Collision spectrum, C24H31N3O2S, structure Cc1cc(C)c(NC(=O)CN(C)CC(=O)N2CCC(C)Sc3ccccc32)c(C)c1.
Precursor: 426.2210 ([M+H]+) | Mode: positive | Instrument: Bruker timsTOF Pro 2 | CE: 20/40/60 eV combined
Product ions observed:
# m/z | relative abundance (%) | annotation
148.1130 | 58 | C10H14N+
150.0382 | 34 | C8H8NS+
158.0973 | 26 | C11H12N+
178.0328 | 8 | C9H8NOS+
192.0848 | 29 | C11H14NS+
219.1499 | 52 | C13H19N2O+
263.1218 | 100 | C14H19N2OS+
426.2224 | 67 | C24H32N3O2S+
Ion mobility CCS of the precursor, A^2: 203.1
